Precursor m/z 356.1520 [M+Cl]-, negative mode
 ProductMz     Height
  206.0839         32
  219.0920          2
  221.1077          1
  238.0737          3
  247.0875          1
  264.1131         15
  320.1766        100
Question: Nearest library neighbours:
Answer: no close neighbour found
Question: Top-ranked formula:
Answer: C20H23N3O
Question: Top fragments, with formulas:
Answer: 320.1766 C20H22N3O-; 264.1131 C16H14N3O-; 206.0839 C14H10N2-
Question: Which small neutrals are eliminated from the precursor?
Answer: ClH (hydrogen chloride) to 320.1766
Question: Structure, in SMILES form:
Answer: CC(C)(C)NC(=O)CCc1ccc2nc(-c3ccccc3)[nH]c2c1
Question: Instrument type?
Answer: Orbitrap ID-X
Question: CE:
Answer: stepped or merged NCE 15/20/60
